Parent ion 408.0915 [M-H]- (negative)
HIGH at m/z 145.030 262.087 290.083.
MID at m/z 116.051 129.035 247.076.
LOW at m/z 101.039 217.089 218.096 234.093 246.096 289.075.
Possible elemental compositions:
C22H19NO5S (+0.9 ppm), C11H23F3N5O2PS2 (+1.2 ppm), C11H18F2N9O2PS (-5.4 ppm), C11H20F4N5O3PS (+6.6 ppm), C13H22ClF2NO9 (+8.9 ppm); 190 CHNOPSFCl formulas within 10 ppm
Which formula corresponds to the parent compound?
C22H19NO5S
What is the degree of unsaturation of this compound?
14
Compound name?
2-(1,1-dioxo-1lambda6-thiolan-3-yl)-1-(4-methylphenyl)-1H,2H,3H,9H-chromeno[2,3-c]pyrrole-3,9-dione
Enter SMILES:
Cc1ccc(C2c3c(oc4ccccc4c3=O)C(=O)N2C2CCS(=O)(=O)C2)cc1
Instrument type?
Bruker timsTOF Pro 2
Energy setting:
40 eV
CCS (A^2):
200.1
